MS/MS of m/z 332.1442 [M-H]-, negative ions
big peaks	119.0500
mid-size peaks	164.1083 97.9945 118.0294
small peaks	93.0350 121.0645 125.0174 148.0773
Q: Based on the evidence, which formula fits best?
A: C17H23N3O2S
Q: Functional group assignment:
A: phenol; urea; benzene ring; thiazole
Q: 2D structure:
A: CCN(C(=O)Nc1ncc(C(C)C)s1)C(C)c1cccc(O)c1
Q: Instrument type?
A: Bruker timsTOF Pro 2
Q: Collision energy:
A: 60 eV
Q: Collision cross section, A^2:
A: 186.9
